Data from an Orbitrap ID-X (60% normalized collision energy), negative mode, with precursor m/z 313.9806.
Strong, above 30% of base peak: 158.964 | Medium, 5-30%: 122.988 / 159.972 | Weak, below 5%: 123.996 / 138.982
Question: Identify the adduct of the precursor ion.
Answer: [M-H]-
Question: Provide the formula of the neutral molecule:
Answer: C13H11Cl2NO2S
Question: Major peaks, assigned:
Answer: 159.972 C6H4Cl2N-; 158.964 C6H3Cl2N-; 122.988 C6H2ClN-
Question: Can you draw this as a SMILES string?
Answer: O=S(=O)(Cc1ccccc1)Nc1ccc(Cl)cc1Cl
